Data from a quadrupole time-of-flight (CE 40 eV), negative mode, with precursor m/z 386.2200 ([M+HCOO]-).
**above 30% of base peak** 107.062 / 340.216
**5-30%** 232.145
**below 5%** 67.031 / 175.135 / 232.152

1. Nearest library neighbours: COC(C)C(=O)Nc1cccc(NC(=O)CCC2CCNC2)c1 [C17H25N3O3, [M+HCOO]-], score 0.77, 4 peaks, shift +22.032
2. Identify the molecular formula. C19H27N5O
3. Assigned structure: Cc1ccc(N2CCC(C(=O)NCC(C)Cn3ccnc3)CC2)nc1
